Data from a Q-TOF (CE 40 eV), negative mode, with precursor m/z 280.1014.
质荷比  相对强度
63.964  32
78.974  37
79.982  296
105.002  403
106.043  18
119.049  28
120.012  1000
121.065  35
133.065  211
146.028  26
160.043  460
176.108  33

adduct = [M-H]-
formula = C14H19NO3S
smiles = CC(NS(=O)(=O)C1CC1)C1Oc2ccccc2C1C
